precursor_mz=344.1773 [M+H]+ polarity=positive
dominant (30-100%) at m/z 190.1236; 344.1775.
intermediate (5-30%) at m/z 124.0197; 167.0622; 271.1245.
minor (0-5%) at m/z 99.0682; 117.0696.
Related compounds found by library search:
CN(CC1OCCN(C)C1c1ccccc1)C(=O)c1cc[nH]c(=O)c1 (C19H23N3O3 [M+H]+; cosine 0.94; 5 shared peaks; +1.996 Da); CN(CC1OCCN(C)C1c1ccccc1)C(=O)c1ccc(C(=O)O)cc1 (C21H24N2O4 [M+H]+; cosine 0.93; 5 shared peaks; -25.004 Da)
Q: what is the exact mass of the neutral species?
343.1696
Which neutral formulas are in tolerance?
C19H22FN3O2 (+1.2 ppm), C9H20F3N9O2 (+2.4 ppm), C15H31Cl2NO3 (+5.6 ppm); 41 CHNOPSFCl formulas within 10 ppm
Anyone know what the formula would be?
C19H22FN3O2
Calculated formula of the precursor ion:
C19H23FN3O2+
Structural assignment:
C1(CN(C)C(=O)c2cncc(F)c2)OCCN(C)C1c1ccccc1
Which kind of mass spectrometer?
Bruker timsTOF Pro 2
Energy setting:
20 eV
Collision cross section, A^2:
184.3
